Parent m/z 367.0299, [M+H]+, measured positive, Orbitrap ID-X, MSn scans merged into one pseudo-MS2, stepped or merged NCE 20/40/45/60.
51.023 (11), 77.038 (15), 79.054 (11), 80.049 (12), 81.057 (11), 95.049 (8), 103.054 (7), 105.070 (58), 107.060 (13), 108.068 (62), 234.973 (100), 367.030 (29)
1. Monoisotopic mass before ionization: 366.0229
2. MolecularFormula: C15H15IN2O
3. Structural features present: amide, benzene ring, pyridine
4. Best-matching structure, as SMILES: Cc1ccccc1CC(=O)Nc1ccc(I)c(C)n1
